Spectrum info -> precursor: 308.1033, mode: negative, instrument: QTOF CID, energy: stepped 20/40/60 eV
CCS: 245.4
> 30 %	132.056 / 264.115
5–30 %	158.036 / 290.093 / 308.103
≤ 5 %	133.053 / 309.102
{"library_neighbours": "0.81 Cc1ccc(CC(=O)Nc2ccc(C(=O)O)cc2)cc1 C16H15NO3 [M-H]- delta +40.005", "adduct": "[M-H]-", "formula": "C17H15N3O3", "fragments": "264.115 C16H14N3O-, 158.036 C8H4N3O-, 132.056 C7H6N3-", "smiles": "O=C(CCc1ccccc1C(=O)O)Nc1nc2ccccc2[nH]1"}
